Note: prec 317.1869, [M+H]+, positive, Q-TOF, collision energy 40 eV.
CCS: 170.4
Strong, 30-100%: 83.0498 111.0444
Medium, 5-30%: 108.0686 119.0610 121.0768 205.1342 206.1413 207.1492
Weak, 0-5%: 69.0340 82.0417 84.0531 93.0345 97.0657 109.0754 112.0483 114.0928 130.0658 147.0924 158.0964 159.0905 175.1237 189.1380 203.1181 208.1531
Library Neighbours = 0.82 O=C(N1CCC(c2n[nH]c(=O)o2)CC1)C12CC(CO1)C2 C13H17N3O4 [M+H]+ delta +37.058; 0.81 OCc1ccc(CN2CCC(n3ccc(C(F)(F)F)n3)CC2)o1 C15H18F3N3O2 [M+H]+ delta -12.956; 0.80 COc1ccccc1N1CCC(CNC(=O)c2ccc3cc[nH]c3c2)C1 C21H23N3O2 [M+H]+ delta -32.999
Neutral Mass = 316.1787
Formula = C18H24N2O3
Fragments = 207.1492 C12H19N2O+; 206.1413 C12H18N2O+; 205.1342 C12H17N2O+; 121.0768 C7H9N2+; 119.0610 C7H7N2+; 111.0444 C6H7O2+; 108.0686 C6H8N2+; 83.0498 C5H7O+
Smiles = OCc1ccc(CNc2ccccc2N2CCC(CO)CC2)o1
Name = {5-[({2-[4-(hydroxymethyl)piperidin-1-yl]phenyl}amino)methyl]furan-2-yl}methanol
